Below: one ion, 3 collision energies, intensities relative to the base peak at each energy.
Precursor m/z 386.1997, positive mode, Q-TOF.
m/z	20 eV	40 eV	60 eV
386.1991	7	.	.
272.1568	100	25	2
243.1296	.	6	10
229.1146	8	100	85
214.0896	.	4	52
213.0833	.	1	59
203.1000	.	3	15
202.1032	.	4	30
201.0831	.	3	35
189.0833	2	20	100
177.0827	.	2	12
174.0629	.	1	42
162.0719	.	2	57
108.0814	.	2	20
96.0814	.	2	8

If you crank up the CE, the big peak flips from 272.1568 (C16H19FN3+) to 189.0833 (C11H10FN2+).
{"adduct": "[M+H]+", "fragments": "272.1568 C16H19FN3+, 243.1296 C15H16FN2+, 229.1146 C14H14FN2+, 214.0896 C13H11FN2+, 213.0833 C13H10FN2+, 203.1000 C12H12FN2+, 202.1032 C13H13FN+, 201.0831 C12H10FN2+", "formula": "C20H24FN5O2", "smiles": "COCc1noc(CN2Cc3cnn(-c4ccccc4F)c3CC(C)(C)C2)n1"}
